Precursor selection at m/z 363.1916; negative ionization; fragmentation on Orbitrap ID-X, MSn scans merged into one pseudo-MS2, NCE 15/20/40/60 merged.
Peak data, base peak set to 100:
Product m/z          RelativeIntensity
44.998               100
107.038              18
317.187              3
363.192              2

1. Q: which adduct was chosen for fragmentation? [M+HCOO]-
2. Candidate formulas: C13H27ClN6O (-0.3 ppm), C8H24F2N8O3 (-1.7 ppm), C18H26N2O3 (-3.0 ppm); 9 CHNOPSFCl formulas within 5 ppm
3. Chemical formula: C18H26N2O3
4. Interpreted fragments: 107.038 C6H5NO-
5. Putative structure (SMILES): O=C(Nc1ccc(OCC2CCCO2)cc1)NC1CCCCC1
